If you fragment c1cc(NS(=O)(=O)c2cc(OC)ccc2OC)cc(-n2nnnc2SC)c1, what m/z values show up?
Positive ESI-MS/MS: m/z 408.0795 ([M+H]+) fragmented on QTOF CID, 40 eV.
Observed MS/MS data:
197.0824 210
179.0513 542
178.0442 735
164.0379 510
146.0718 999
145.0638 356
137.0602 204 C8H9O2+
134.0710 329
133.0639 613
109.0649 558 C7H9O+
107.0495 616 C7H7O+
77.0386 440 C6H5+
Collision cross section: 191.7
